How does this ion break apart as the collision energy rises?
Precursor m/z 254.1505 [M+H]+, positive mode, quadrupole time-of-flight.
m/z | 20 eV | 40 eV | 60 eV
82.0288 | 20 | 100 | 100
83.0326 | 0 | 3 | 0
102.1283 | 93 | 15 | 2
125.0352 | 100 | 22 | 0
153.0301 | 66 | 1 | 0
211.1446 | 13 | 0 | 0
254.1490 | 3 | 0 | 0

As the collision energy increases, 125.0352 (C5H5N2O2+) gives way to 82.0288 (C4H4NO+) as the dominant ion.
Q: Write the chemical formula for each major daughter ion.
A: 153.0301 C6H5N2O3+, 125.0352 C5H5N2O2+, 102.1283 C6H16N+, 82.0288 C4H4NO+
Q: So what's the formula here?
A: C12H19N3O3
Q: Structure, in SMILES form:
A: CCCN(CCC)C(=O)Cn1ccc(=O)[nH]c1=O
Q: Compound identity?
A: 2-(2,4-dioxo-1,2,3,4-tetrahydropyrimidin-1-yl)-N,N-dipropylacetamide
